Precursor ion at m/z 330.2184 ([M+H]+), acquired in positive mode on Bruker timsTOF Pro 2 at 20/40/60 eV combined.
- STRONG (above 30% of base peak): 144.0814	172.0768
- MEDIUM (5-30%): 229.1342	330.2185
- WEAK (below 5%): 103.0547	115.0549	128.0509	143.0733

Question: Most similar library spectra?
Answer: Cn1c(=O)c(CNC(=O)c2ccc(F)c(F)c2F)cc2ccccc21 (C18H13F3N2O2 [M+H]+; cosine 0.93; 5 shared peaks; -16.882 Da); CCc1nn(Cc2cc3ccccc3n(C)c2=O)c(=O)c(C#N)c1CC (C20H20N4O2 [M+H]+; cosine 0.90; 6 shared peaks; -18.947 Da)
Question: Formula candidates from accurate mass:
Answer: C16H28FN3O3 (-1.1 ppm), C19H27N3O2 (+2.4 ppm), C9H25F2N9O2 (+3.6 ppm); 20 CHNOPSFCl formulas within 10 ppm
Question: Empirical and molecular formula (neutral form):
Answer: C19H27N3O2
Question: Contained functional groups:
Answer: amide, tertiary amine, benzene ring, pyridine
Question: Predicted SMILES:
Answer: CC(C(=O)NC(C)(C)C)N(C)Cc1cc2ccccc2n(C)c1=O
